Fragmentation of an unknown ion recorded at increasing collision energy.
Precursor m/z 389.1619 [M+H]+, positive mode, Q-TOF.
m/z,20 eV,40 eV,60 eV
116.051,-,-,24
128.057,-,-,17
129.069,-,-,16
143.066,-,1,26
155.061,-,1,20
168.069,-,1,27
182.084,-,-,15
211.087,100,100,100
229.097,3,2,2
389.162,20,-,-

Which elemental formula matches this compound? C22H20N4O3
Propose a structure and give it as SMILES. c1cccc2c1OC(C(N)=O)CN2C(=O)c1cc(C2CC2)nn1-c1ccccc1
